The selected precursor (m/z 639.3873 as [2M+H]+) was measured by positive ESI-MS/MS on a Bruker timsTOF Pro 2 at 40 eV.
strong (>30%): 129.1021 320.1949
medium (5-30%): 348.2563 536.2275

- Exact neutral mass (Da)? 319.1896
- Top-ranked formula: C17H25N3O3
- Double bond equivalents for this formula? 7
- Write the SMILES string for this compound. Cc1cccc(OCC(C)NC(=O)NC2C(=O)NCCC2C)c1
- Compound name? 1-(4-methyl-2-oxopiperidin-3-yl)-3-[1-(3-methylphenoxy)propan-2-yl]urea
